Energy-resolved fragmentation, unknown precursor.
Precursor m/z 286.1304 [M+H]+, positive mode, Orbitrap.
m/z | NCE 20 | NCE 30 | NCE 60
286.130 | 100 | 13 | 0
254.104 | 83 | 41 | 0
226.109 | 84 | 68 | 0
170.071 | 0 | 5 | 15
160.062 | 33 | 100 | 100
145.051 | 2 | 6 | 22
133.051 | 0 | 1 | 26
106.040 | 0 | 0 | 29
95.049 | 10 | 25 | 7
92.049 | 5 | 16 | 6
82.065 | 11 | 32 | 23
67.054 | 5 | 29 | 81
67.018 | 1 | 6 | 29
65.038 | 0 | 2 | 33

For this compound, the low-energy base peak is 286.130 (C14H16N5O2+) and the high-energy base peak is 160.062 (C7H6N5+).
FRAGMENTS	254.104 C13H12N5O+; 226.109 C12H12N5+; 160.062 C7H6N5+; 67.054 C5H7+; 67.018 C4H3O+; 65.038 C5H5+
FORMULA	C14H15N5O2
SMILES	COCC1(Cc2nc(-c3cccn4ncnc34)no2)CC1
